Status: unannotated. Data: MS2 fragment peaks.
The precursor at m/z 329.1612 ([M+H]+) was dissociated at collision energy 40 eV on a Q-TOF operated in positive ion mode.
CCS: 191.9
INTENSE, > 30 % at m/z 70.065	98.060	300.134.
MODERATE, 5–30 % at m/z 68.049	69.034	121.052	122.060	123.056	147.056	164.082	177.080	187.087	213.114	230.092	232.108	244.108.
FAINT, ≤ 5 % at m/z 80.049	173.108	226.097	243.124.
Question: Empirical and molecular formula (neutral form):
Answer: C17H20N4O3
Question: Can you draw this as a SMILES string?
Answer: O=C(Nc1ccc(OCc2noc(C3CC3)n2)cc1)C1CCNC1
